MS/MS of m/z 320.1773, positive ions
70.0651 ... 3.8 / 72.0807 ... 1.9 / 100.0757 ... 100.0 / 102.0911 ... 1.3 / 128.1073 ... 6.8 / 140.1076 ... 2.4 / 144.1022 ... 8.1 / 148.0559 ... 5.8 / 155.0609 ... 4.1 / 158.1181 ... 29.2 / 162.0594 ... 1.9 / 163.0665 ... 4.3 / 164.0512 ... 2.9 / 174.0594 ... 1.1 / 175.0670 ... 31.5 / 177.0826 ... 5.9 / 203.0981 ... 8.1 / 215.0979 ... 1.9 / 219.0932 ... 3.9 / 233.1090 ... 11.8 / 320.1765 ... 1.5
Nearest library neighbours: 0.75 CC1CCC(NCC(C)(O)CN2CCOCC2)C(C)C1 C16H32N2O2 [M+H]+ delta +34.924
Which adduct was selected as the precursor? [M+H]+
Formula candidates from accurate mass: C17H22FN3O2 (+1.3 ppm), C16H27ClFNO2 (-4.4 ppm), C12H22F5N3O (+5.4 ppm), C15H21F4N3 (+9.0 ppm), C13H18FN9 (+9.7 ppm); 21 CHNOPSFCl formulas within 10 ppm
Give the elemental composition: C17H22FN3O2
Telltale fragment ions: 100.0757 = methylene-morpholinium
Predicted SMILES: CC(O)(CNc1ccnc2c(F)cccc12)CN1CCOCC1
Name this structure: 1-[(8-fluoroquinolin-4-yl)amino]-2-methyl-3-(morpholin-4-yl)propan-2-ol
Instrument: Bruker timsTOF Pro 2
Collision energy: 40 eV
Collision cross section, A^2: 171.7
